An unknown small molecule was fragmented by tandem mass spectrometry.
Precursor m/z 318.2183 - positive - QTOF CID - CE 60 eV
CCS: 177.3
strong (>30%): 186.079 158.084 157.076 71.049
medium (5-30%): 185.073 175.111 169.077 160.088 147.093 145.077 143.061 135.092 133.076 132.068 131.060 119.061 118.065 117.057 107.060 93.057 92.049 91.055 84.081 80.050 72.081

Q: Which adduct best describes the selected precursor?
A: [M+H]+
Q: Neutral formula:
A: C18H27N3O2
Q: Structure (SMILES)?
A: CCN1CCN(c2ccccc2NC(=O)CC2CCCO2)CC1
